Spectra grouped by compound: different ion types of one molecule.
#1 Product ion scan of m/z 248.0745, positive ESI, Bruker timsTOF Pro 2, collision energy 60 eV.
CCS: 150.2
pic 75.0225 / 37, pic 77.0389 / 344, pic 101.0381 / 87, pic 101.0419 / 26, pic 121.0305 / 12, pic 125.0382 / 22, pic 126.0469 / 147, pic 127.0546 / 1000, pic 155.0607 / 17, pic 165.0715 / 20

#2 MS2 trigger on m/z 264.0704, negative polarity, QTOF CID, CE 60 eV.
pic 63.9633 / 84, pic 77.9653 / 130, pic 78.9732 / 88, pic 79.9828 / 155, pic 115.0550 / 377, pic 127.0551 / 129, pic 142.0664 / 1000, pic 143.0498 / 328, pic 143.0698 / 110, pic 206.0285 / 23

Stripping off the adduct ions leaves 265.0778 from 248.0745 as [M+H-H2O]+; 265.0777 from 264.0704 as [M-H]-.
Question: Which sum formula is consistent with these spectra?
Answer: C13H15NO3S
Question: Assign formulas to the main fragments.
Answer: from the [M+H-H2O]+ precursor, 127.0546 C10H7+; 126.0469 C10H6+; 77.0389 C6H5+
Question: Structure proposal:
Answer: CC(O)CNS(=O)(=O)c1ccc2ccccc2c1
